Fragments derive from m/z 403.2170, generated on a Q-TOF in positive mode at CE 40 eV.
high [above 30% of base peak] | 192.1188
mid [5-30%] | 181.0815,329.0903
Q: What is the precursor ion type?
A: [M+Na]+
Q: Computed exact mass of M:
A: 380.2275
Q: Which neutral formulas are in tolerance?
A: C21H30F2N2O2 (+0.6 ppm), C26H33Cl (+1.8 ppm), C24H29FN2O (+3.6 ppm), C16H30F6N2O (+4.1 ppm), C13H29FN8O4 (-4.7 ppm); 40 CHNOPSFCl formulas within 10 ppm
Q: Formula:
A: C21H30F2N2O2
Q: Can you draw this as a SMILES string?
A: CCC1(O)CCC(NC(=O)N2CCC(C(F)c3ccccc3F)CC2)CC1
